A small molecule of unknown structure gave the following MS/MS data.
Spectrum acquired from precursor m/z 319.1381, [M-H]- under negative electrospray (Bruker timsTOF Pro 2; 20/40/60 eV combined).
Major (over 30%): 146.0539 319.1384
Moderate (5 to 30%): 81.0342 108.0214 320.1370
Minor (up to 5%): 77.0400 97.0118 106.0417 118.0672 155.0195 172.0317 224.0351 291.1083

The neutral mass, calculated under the [M-H]- assumption, is 319.1381 + 1.0073 = 320.1454 Da.
formula_candidates=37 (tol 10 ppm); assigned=C16H18F2N4O; error=+1.6 ppm; rdbe=9
Breaking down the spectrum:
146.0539 C5H6F2N3-, loss of C11H11NO
108.0214 C4H2N3O-, loss of C12H15F2N
81.0342 C5H5O-, loss of C11H12F2N4
Here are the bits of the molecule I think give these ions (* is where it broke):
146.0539 *Nc1cnn(CC(F)F)c1
108.0214 *C(=O)Nc1cnn(*)c1
The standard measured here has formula C16H18F2N4O and structure O=C(Nc1cnn(CC(F)F)c1)NC1(c2ccccc2)CCC1.
